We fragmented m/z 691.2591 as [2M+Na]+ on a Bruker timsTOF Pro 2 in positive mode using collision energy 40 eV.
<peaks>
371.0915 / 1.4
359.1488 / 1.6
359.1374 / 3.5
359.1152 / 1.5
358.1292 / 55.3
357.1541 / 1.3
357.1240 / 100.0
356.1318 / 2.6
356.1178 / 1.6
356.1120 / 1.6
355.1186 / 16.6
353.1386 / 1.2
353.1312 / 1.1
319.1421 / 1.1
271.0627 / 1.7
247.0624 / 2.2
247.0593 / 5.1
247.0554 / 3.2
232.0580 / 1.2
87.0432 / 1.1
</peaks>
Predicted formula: C17H22N2O3S
For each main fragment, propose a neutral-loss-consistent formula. 357.1240 C17H22N2NaO3S+
Please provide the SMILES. CCOC1CC(NC(=O)c2cc3sccc3[nH]2)C12CCOCC2
